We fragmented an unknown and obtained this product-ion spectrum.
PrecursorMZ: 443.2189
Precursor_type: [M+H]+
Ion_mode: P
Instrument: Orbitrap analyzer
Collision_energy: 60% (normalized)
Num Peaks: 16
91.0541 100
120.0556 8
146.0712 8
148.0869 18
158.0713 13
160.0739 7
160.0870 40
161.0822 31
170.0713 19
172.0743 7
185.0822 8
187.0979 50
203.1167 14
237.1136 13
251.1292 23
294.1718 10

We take [M+H]+, so the intact neutral weighs 443.2189 - 1.0073 = 442.2116 Da.
Mass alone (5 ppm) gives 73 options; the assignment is C25H26N6O2, error -0.2 ppm, RDBE 16.
Candidate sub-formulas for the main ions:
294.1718 C17H20N5+, loss of C8H7NO2
251.1292 C15H15N4+, loss of C10H12N2O2
237.1136 C14H13N4+, loss of C11H14N2O2
187.0979 C10H11N4+, loss of C15H16N2O2
170.0713 C10H8N3+, loss of C15H19N3O2
161.0822 C8H9N4+, loss of C17H18N2O2
160.0870 C9H10N3+, loss of C16H17N3O2
158.0713 C9H8N3+, loss of C16H19N3O2
91.0541 C7H7+, loss of C18H20N6O2; benzyl/tropylium
Fragmentation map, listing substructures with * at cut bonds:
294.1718 *N1CCC2(C1)Nc1cccnc1N=C2NCc1ccccc1
237.1136 *C1(*)Nc2cccnc2N=C1NCc1ccccc1
187.0979 *C1=Nc2ncccc2NC12CCN(*)C2
91.0541 *Cc1ccccc1
The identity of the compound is c1ccnc2c1NC1(CCN(C(=O)Nc3ccc(OC)cc3)C1)C(NCc1ccccc1)=N2, formula C25H26N6O2.
